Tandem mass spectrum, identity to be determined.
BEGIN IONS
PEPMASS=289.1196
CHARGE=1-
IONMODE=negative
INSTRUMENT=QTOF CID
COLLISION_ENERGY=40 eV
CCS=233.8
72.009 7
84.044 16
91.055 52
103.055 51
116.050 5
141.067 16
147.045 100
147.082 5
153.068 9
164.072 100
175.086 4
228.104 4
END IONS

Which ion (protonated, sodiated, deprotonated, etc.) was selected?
[M-H]-
Anyone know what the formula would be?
C15H18N2O4
Propose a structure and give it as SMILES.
O=C(CN1CCCC1=O)NC(Cc1ccccc1)C(=O)O
